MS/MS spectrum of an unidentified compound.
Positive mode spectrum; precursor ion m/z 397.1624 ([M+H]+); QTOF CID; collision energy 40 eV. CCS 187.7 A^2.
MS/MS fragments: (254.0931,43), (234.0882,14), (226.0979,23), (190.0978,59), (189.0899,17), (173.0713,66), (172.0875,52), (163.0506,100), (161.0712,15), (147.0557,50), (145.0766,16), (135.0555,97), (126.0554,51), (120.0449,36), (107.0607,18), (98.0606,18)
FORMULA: C19H20N6O4
SMILES: NC(=O)c1cccnc1N1CCN(C(=O)CCc2nc(-c3ccoc3)no2)CC1
